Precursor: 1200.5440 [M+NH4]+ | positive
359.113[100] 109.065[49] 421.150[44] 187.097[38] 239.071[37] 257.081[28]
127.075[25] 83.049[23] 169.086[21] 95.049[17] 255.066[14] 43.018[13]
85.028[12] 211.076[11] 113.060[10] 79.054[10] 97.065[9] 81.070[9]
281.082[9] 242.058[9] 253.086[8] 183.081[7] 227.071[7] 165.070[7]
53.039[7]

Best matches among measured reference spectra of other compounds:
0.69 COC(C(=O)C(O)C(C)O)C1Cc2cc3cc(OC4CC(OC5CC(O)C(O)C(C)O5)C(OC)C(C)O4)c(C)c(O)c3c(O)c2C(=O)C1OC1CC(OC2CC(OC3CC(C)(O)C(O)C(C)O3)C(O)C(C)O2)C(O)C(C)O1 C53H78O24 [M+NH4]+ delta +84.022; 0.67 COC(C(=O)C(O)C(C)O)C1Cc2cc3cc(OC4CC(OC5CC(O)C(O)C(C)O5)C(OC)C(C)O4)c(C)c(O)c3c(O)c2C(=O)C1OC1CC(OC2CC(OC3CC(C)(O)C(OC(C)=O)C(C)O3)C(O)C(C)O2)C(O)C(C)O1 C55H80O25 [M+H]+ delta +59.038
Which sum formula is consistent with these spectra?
C57H82O26
Key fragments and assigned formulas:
187.097 C9H15O4+, 127.075 C7H11O2+, 109.065 C7H9O+
What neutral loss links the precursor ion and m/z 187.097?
C48H71NO22
Class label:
Carbohydrates and carbohydrate conjugates
Top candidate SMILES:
COC(C(=O)C(O)C(C)O)C1Cc2cc3cc(OC4CC(OC5CC(O)C(OC)C(C)O5)C(OC(C)=O)C(C)O4)c(C)c(O)c3c(O)c2C(=O)C1OC1CC(OC2CC(OC3CC(C)(O)C(OC(C)=O)C(C)O3)C(O)C(C)O2)C(O)C(C)O1
Compound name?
chromomycin a3
Family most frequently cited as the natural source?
Streptomycetaceae
Which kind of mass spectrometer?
Orbitrap ID-X, MSn scans merged into one pseudo-MS2
Which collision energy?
stepped or merged NCE 15/20/40/60
